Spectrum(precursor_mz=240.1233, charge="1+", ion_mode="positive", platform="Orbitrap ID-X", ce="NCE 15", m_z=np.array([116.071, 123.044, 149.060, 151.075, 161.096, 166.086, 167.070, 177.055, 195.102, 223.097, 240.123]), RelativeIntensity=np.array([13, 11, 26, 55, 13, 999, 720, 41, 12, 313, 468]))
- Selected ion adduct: [M+H]+
- Determine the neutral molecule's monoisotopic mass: 239.1158
- Fragment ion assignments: 223.097 C12H15O4+, 177.055 C10H9O3+, 167.070 C9H11O3+, 166.086 C9H12NO2+, 151.075 C9H11O2+
- m/z 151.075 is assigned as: C9H11O2+
- Which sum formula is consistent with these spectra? C12H17NO4
- Name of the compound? Methyldopate
- Output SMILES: CCOC(=O)C(C)(N)Cc1ccc(O)c(O)c1
